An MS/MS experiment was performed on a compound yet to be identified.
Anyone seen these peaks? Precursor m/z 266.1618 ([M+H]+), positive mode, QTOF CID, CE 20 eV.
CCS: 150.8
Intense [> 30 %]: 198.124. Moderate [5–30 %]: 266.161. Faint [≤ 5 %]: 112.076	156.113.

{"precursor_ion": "C12H20N5O2+", "fragments": "198.124 C9H16N3O2+", "formula": "C12H19N5O2", "groups": "amide; urea; piperazine; imidazole", "smiles": "CC(=O)N1CCN(C(=O)NCCn2ccnc2)CC1"}
